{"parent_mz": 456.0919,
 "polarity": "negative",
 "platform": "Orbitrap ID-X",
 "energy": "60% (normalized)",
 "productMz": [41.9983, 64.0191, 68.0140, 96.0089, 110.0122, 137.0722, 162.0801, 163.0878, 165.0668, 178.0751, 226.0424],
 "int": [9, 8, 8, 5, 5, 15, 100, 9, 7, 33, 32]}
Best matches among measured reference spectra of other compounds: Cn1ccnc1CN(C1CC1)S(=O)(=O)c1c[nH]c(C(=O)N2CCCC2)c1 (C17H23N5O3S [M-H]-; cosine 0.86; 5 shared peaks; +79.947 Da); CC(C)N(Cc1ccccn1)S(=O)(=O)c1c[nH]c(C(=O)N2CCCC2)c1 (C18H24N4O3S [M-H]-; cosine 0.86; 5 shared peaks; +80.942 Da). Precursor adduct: [M+Cl]-. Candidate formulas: C20H24ClN3O3S (-0.5 ppm), C16H23NO12 (+1.1 ppm), C15H21F2N5O5S (-1.5 ppm), C14H25ClN7O2PS (+2.0 ppm), C15H24ClF4N3O2S (+2.6 ppm); 98 CHNOPSFCl formulas within 5 ppm. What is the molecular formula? C20H24ClN3O3S. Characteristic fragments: 41.9983 = cyanate. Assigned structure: O=C(c1cc(S(=O)(=O)N2CCCC2Cc2ccccc2Cl)c[nH]1)N1CCCC1.
